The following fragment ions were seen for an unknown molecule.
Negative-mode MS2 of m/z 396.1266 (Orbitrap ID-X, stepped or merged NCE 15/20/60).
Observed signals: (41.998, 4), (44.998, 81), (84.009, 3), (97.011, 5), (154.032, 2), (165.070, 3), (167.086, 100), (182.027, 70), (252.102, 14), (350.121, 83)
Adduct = [M+HCOO]-
Formula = C21H21NO2S
Smiles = Cc1ccsc1C(O)CNC(=O)C(c1ccccc1)c1ccccc1
